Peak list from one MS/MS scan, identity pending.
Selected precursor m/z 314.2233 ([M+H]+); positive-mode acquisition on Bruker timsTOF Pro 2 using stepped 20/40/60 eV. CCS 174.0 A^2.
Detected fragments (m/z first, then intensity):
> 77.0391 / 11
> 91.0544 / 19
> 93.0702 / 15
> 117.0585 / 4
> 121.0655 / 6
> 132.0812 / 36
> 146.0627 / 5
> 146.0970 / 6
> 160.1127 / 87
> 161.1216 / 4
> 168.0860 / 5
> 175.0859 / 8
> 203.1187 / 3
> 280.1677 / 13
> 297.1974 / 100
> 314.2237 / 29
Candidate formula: C19H27N3O
Proposed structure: NCCc1ccc2c(c1)CCCN2C(=O)C1CC2CC(N)C2C1
